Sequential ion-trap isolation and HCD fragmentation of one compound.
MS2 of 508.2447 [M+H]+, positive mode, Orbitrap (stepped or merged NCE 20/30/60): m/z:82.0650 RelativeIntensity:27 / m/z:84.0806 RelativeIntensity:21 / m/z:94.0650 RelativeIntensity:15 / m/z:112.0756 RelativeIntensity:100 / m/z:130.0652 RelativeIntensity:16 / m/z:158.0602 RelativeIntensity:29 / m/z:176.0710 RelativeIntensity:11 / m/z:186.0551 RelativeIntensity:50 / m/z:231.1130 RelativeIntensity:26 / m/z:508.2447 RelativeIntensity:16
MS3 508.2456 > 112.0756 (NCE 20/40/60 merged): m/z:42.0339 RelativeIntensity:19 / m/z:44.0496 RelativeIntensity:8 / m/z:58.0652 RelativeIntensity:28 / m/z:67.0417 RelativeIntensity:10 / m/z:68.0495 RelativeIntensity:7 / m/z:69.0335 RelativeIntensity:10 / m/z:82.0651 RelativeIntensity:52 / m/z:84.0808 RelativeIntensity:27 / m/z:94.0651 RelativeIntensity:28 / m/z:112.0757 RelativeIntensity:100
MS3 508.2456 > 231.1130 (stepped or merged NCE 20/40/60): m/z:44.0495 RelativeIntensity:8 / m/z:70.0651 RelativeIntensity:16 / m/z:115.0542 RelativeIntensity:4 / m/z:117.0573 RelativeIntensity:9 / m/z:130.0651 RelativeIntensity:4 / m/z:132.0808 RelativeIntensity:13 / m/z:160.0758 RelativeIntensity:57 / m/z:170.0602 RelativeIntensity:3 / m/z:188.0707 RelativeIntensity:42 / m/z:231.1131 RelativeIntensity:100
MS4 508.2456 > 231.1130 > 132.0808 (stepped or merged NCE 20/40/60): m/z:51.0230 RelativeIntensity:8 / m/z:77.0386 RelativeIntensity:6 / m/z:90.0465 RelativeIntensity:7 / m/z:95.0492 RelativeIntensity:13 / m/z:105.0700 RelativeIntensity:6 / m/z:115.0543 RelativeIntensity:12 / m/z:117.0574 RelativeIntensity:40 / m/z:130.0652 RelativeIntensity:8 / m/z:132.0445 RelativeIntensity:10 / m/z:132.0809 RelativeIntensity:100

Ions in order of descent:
C29H30N7O2+ -(C23H20N6O)-> C6H10NO+
C29H30N7O2+ -(C16H15N5)-> C13H15N2O2+ -(C4H5NO2)-> C9H10N+
Give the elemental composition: C29H29N7O2. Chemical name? JNK-IN-8. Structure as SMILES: Cc1cc(NC(=O)c2cccc(NC(=O)C=CCN(C)C)c2)ccc1Nc1nccc(-c2cccnc2)n1.
